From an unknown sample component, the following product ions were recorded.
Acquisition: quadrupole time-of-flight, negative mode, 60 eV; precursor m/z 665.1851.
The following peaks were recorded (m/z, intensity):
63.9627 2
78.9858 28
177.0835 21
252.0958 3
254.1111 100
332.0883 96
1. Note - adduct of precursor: [2M-H]-
2. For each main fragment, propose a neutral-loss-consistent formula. 254.1111 C12H14F2N3O-; 177.0835 C10H10FN2-; 78.9858 CH3O2S-
3. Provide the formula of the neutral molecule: C13H17F2N3O3S
4. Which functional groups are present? amide, aniline nitrogen, sulfonamide, benzene ring, pyrrolidine, aryl fluoride
5. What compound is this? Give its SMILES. CS(=O)(=O)NCC(=O)NC1CCN(c2ccc(F)cc2F)C1
